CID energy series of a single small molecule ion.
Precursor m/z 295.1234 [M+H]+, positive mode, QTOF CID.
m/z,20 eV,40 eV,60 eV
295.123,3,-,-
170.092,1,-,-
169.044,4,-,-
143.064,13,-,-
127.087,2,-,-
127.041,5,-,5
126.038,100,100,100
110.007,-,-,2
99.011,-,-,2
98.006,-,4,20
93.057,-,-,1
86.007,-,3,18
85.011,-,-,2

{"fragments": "143.064 C6H11N2S+, 126.038 C6H8NS+, 86.007 C3H4NS+", "formula": "C13H18N4O2S", "smiles": "CCc1onc(C)c1NC(=O)NC(C)(C)c1nccs1"}
